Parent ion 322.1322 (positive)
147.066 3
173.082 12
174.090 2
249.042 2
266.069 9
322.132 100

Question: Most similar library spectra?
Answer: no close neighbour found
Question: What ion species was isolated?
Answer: [M+H]+
Question: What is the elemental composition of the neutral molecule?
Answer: C14H19N5O2S
Question: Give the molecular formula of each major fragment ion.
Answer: 173.082 C9H9N4+
Question: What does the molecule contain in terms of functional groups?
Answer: sulfonamide; imidazole
Question: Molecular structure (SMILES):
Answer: CN(CC1CN(c2ccc3nccn3n2)C1)S(=O)(=O)C1CC1
Question: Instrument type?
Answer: Orbitrap ID-X
Question: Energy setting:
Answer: 20% (normalized)
